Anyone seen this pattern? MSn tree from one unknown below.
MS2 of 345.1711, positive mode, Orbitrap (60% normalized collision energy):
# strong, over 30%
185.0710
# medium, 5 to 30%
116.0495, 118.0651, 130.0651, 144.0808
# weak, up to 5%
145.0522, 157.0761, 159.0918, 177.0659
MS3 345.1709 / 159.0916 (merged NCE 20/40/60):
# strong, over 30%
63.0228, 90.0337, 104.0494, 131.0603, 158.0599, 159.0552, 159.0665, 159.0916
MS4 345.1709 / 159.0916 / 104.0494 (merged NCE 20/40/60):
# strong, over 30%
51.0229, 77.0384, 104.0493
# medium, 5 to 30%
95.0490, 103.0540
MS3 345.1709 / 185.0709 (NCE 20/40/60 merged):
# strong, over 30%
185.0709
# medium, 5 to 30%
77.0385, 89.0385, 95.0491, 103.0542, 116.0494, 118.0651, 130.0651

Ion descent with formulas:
C21H21N4O+, minus C11H10N2O gives C10H11N2+, minus C3H5N gives C7H6N+
C21H21N4O+, minus C10H12N2 gives C11H9N2O+
- By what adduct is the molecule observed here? [M+H]+
- Candidate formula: C21H20N4O
- Suggested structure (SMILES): Cc1cnn(-c2ccccc2)c1C(=O)NCCc1c[nH]c2ccccc12
